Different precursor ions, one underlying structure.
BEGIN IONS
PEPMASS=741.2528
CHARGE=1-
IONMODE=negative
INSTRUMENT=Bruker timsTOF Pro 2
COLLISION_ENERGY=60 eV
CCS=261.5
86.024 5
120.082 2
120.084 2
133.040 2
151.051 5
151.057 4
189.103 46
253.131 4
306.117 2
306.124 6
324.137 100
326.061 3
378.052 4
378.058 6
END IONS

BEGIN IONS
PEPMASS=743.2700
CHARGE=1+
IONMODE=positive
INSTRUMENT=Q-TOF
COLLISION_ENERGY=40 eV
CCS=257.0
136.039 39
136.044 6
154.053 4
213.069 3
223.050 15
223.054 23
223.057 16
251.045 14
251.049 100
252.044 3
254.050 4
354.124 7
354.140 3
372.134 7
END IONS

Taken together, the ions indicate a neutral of 371.1300 from 741.2528 as [2M-H]-; 371.1314 from 743.2700 as [2M+H]+.
- State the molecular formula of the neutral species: C19H21N3O3S
- Which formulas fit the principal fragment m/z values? from the [2M+H]+ precursor, 252.044 C10H10N3O3S+; 223.054 C10H11N2O2S+; 213.069 C9H13N2O2S+; 136.039 C7H6NO2+
- Which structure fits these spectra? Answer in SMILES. Cc1ccc(C(=O)N2CSCC2C(=O)Nc2ccc(C)c(C)c2)c(=O)[nH]1
- Annotated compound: N-(3,4-dimethylphenyl)-3-(6-methyl-2-oxo-1,2-dihydropyridine-3-carbonyl)-1,3-thiazolidine-4-carboxamide
